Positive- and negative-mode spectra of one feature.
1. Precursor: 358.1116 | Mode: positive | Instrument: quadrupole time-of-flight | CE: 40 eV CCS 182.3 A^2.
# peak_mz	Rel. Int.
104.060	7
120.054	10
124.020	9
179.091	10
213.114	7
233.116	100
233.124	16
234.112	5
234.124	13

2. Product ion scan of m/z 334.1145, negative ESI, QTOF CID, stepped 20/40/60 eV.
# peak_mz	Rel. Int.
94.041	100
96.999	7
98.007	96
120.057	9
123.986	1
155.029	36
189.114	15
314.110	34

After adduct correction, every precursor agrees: 335.1224 from 358.1116 as [M+Na]+, 335.1218 from 334.1145 as [M-H]-.
Formula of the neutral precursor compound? C15H18FN5OS
Formula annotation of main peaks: from the [M+Na]+ precursor, 234.112 C9H14FN5Na+, 233.116 C10H15FN4Na+
Propose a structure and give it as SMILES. CN(CC1CC(F)CN1c1cccnn1)C(=O)Nc1ccsc1
